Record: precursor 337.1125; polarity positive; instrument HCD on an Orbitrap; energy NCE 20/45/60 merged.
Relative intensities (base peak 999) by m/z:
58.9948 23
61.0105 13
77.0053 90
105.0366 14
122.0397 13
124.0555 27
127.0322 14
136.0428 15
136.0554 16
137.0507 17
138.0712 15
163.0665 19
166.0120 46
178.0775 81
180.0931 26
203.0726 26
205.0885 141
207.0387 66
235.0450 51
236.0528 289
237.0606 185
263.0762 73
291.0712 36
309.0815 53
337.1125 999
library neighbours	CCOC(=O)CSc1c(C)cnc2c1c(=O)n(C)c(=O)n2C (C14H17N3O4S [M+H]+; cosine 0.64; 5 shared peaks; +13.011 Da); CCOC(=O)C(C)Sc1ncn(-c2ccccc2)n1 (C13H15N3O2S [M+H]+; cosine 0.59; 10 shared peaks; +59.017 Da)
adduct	[M+H]+
neutral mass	336.1056
formula	C15H17FN4O2S
fragments	237.0606 C10H10FN4S+; 205.0885 C10H10FN4+; 77.0053 C2H5OS+
smiles	c1cc(F)ccc1N1CCn2c(SC(C)C(=O)OCC)nnc21
